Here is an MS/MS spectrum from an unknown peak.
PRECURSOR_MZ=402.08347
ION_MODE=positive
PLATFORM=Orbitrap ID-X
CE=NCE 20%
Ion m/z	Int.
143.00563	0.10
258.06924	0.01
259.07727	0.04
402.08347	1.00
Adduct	[M+H]+
Formula	C20H17ClFN3OS
Smiles	O=c1nc(SCc2c(F)cccc2Cl)c2c(n1Cc1ccccn1)CCC2
